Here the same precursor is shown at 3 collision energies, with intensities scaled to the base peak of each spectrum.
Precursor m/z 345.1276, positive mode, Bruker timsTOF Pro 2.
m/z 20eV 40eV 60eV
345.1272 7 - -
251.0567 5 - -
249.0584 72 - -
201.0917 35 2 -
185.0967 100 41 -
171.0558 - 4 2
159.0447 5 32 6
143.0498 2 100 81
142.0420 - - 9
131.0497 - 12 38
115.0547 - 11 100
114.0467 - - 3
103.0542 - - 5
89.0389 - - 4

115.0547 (C9H7+) becomes the base peak at high energy, while 185.0967 (C13H13O+) holds that role at low energy.
{"adduct": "[M+H]+", "fragments": "249.0584 C13H13O3S+, 185.0967 C13H13O+, 143.0498 C10H7O+, 115.0547 C9H7+", "formula": "C18H20N2O3S", "smiles": "CCCOc1ccc2cc(S(=O)(=O)n3nc(C)cc3C)ccc2c1"}
